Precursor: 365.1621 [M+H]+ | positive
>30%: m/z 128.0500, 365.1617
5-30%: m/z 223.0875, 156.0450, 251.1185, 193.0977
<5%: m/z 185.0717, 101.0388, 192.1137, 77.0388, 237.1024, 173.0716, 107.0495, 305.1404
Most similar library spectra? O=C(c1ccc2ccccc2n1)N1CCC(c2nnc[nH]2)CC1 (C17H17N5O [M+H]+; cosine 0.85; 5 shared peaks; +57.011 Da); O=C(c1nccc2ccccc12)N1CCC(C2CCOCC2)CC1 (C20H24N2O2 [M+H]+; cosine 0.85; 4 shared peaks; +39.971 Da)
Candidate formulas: C9H23ClF2N8O3 (-0.4 ppm), C12H24F4N4O2S (-2.2 ppm), C11H27Cl2FN6O2 (-2.3 ppm), C20H20N4O3 (+3.5 ppm), C19H24O7 (+7.2 ppm); 76 CHNOPSFCl formulas within 10 ppm
Molecular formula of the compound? C20H20N4O3
Key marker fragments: 77.0388 = phenyl
Molecular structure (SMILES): COCc1nnc(C23CCC2CCN3C(=O)c2ccc3ccccc3n2)o1
Instrument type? Bruker timsTOF Pro 2
CE: 20/40/60 eV combined
Collision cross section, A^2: 184.8
